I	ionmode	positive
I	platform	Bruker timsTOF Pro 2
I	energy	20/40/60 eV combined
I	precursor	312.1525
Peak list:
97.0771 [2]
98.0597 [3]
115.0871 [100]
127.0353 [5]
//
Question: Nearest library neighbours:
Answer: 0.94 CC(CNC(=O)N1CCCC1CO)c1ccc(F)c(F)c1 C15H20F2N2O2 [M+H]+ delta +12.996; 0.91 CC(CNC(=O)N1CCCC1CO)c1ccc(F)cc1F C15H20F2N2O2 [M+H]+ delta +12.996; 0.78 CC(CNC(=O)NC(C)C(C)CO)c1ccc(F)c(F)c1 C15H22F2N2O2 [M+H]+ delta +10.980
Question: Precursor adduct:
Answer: [M+H]+
Question: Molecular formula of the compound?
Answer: C15H19F2N3O2
Question: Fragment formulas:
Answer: 127.0353 C7H5F2+; 115.0871 C5H11N2O+; 98.0597 C5H8NO+
Question: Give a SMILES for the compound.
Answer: CC(Cc1c(F)cccc1F)NC(=O)NC1CCN(C)C1=O
